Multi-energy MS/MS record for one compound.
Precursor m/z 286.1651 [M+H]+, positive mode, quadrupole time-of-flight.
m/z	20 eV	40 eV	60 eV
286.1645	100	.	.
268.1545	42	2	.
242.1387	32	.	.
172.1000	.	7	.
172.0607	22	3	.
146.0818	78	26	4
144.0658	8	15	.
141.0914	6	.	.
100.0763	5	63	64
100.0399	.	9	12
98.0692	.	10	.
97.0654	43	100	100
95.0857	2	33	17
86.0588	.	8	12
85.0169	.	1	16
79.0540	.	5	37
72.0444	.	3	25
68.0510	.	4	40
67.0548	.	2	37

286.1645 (C14H24NO5+) rules the low-energy spectrum, and 97.0654 (C6H9O+) rules the high-energy one.
Q: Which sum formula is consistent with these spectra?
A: C14H23NO5
Q: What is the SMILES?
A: COC1(C(=O)O)CCN(C(=O)C2C(C)OC(C)C2C)C1
